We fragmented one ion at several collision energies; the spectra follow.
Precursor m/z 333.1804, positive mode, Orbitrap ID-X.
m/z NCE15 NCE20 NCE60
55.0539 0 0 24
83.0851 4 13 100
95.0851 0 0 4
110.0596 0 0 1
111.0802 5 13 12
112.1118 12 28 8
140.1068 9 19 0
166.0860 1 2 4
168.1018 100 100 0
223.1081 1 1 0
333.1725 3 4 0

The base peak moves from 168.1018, C9H14NO2+, at the lowest energy to 83.0851, C6H11+, at the highest.
1. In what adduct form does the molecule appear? [M+H]+
2. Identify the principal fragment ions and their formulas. 168.1018 C9H14NO2+; 140.1068 C8H14NO+; 112.1118 C7H14N+; 111.0802 C7H11O+; 83.0851 C6H11+; 55.0539 C4H7+
3. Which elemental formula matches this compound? C18H24N2O4
4. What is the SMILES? COC(=O)c1ccc(NC(=O)CNC(=O)C2CCCCC2)c(C)c1
